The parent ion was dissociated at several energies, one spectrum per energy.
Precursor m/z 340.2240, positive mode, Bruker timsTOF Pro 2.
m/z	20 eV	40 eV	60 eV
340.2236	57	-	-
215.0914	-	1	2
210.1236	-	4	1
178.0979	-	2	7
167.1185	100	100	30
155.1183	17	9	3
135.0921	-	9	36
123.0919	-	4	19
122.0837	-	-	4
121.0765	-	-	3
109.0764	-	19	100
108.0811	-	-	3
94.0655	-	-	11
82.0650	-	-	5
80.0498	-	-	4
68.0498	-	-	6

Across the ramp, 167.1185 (C9H15N2O+) is the base peak at the low end and 109.0764 (C6H9N2+) at the high end.
Question: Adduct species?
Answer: [M+H]+
Question: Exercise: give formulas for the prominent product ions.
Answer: 167.1185 C9H15N2O+; 155.1183 C8H15N2O+; 135.0921 C8H11N2+; 123.0919 C7H11N2+; 109.0764 C6H9N2+; 94.0655 C6H8N+
Question: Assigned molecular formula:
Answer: C17H29N3O4
Question: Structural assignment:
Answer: COCCn1nc(C)c(CNC(=O)C(C)(O)C2CCOCC2)c1C
